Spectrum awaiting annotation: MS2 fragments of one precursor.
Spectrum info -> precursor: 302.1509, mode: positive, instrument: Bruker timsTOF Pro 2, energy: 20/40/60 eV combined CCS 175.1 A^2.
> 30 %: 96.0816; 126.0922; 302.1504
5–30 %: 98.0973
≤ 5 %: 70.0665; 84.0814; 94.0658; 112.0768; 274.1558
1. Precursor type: [M+H]+
2. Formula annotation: C16H19N3O3
3. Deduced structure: COc1ccccc1-c1noc(C2CN3CCCC3CO2)n1
